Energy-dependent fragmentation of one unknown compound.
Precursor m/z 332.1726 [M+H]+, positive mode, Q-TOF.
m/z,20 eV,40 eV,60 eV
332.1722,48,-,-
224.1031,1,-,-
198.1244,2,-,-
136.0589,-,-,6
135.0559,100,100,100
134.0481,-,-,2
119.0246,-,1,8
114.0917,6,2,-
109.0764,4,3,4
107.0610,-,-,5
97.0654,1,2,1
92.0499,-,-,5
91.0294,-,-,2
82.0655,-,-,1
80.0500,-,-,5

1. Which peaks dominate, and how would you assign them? 135.0559 C7H7N2O+
2. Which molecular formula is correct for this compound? C16H21N5O3
3. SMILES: Cc1ccc(NC(=O)NC(c2nc(C)no2)C2CCOCC2)cn1
